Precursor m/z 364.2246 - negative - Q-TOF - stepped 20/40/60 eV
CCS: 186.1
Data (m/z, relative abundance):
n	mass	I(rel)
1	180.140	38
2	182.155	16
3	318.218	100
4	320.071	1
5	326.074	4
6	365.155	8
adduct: [M+HCOO]-
neutral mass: 319.2260
candidate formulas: C11H29N9S (-0.8 ppm), C18H29N3O2 (+1.3 ppm), C16H34NO3P (-3.9 ppm), C16H28F3N3 (+9.0 ppm), C14H25N9 (+9.7 ppm); 10 CHNOPSFCl formulas within 10 ppm
formula: C18H29N3O2
groups: alcohol, urea, pyrrolidine
smiles: CC1CCC(O)C(C2CCCN2C(=O)NCc2cccn2C)C1
name: 2-(2-hydroxy-5-methylcyclohexyl)-N-[(1-methyl-1H-pyrrol-2-yl)methyl]pyrrolidine-1-carboxamide
